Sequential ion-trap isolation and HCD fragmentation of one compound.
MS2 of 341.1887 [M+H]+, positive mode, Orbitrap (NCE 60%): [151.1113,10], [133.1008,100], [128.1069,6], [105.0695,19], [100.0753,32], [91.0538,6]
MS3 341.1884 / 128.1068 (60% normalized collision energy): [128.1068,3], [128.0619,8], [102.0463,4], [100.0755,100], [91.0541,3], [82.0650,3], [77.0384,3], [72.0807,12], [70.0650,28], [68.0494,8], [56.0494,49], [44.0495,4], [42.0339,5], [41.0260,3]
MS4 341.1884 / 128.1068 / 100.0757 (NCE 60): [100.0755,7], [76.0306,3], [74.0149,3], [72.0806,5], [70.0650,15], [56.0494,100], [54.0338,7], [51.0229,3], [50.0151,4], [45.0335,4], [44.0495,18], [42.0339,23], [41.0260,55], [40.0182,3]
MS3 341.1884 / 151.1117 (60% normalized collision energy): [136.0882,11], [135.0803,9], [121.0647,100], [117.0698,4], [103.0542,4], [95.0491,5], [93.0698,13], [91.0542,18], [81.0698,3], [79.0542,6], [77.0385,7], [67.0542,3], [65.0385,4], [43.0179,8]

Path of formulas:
C17H29N2O3S+, minus C10H15NO2S gives C7H14NO+, minus C2H4 gives C5H10NO+
So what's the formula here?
C17H28N2O3S
Any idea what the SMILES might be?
Cc1cc(C)c(C)c(S(=O)(=O)NCCCN2CCOCC2)c1C
Molecule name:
2,3,5,6-tetramethyl-N-(3-morpholin-4-ylpropyl)benzenesulfonamide
